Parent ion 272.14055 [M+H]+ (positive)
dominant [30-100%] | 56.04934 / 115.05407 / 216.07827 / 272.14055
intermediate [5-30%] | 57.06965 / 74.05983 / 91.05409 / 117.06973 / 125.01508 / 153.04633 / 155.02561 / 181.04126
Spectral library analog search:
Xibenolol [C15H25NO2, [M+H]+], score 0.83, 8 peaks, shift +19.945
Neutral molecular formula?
C14H22ClNO2
Fragment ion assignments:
216.07827 C10H15ClNO2+; 181.04126 C10H10ClO+; 155.02561 C8H8ClO+; 115.05407 C9H7+; 91.05409 C7H7+; 74.05983 C3H8NO+; 57.06965 C4H9+; 56.04934 C3H6N+
Tentative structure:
Cc1ccc(Cl)c(OCC(O)CNC(C)(C)C)c1
Common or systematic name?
Bupranolol
Instrument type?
Orbitrap ID-X, MSn scans merged into one pseudo-MS2
CE:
stepped or merged NCE 20/30/40/60
